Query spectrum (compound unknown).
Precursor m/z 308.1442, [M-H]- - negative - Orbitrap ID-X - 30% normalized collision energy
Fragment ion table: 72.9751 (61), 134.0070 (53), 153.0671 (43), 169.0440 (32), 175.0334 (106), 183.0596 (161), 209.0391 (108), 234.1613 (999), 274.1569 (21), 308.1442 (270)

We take [M-H]-, so the intact neutral weighs 308.1442 + 1.0073 = 309.1515 Da.
Accurate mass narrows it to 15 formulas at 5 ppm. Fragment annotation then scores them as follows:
C15H23N3O2S +1.2 ppm, 100%
C14H25ClFNO3 +2.5 ppm, 26%
C13H25FNO4P +3.1 ppm, 26%
C10H24ClN7S +4.0 ppm, 82%
Assigning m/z 72.9751 as C2HOS- works for C15H23N3O2S; the same peak has no subformula in C10H24ClN7S.
Best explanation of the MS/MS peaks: C15H23N3O2S (+1.2 ppm, RDBE 6).
Assign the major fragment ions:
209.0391 C9H9N2O2S-, loss of C6H13N
183.0596 C8H11N2OS-, loss of C7H11NO
169.0440 C7H9N2OS-, loss of C8H13NO
72.9751 C2HOS-, loss of C13H21N3O
Possible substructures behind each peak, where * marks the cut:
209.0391 *C(=O)CSc1nc(=O)c(CC)c(C)[nH]1
183.0596 *CSc1nc(=O)c(CC)c(C)[nH]1
169.0440 *Sc1nc(=O)c(CC)c(C)[nH]1
72.9751 *SCC(*)=O
Compound: CCc1c(C)[nH]c(SCC(=O)NC2CCCCC2)nc1=O; Formula: C15H23N3O2S
